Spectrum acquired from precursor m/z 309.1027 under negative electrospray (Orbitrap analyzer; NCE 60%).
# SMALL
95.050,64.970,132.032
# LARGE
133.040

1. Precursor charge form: [M-H]-
2. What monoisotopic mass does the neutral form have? 310.1100
3. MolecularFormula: C13H18N4O3S
4. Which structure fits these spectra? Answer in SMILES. O=S(=O)(NCCn1cc(-c2ccoc2)cn1)N1CCCC1
